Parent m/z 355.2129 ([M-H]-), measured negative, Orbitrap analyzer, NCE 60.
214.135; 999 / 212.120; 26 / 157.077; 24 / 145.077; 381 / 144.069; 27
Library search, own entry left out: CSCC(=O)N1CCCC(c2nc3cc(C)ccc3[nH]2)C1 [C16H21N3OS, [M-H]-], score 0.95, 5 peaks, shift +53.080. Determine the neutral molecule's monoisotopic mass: 356.2212. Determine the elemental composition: C20H28N4O2. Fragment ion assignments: 214.135 C13H16N3-, 145.077 C9H9N2-. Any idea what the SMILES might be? CCNC(=O)CCCC(=O)N1CCCC(c2nc3ccc(C)cc3[nH]2)C1.
